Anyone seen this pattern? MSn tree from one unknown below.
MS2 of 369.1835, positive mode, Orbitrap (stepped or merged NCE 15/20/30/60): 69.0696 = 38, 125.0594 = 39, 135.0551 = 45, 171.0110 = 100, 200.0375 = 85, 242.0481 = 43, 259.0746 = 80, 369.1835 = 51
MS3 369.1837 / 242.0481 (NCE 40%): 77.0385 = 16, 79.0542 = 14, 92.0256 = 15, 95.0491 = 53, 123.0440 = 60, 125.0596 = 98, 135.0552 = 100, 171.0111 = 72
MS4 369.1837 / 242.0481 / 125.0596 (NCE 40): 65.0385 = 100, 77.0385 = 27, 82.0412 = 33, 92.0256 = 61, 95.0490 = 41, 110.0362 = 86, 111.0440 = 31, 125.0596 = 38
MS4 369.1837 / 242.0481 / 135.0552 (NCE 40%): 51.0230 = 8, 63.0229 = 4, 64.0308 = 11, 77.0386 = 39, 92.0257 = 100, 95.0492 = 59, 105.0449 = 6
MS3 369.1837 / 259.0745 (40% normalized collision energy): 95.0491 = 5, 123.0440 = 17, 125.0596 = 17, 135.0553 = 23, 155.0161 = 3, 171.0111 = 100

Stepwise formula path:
C18H29N2O4S+, minus C8H17N gives C10H12NO4S+
C18H29N2O4S+, minus C8H14 gives C10H15N2O4S+
Which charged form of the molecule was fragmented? [M+H]+
Composition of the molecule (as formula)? C18H28N2O4S
What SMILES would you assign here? COc1ccc(S(=O)(=O)NCCC(=O)NC2CCCCCCC2)cc1
